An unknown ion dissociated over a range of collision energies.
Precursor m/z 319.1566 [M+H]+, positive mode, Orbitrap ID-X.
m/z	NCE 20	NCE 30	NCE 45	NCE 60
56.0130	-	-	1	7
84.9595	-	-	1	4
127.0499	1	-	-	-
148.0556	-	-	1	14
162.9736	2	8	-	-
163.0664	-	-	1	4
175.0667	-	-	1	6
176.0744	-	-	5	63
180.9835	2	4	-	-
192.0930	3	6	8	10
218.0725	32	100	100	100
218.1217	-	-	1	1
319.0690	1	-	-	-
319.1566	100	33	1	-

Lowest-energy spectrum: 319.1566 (C16H20FN4O2+) on top. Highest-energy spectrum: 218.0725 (C11H9FN3O+) on top.
Exercise: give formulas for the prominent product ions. 218.0725 C11H9FN3O+, 176.0744 C10H9FN2+. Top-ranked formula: C16H19FN4O2. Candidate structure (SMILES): CC1(NC(=O)NCc2ccc(-n3ccnc3)c(F)c2)CCOC1. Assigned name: 1-{[3-fluoro-4-(1H-imidazol-1-yl)phenyl]methyl}-3-(3-methyloxolan-3-yl)urea.
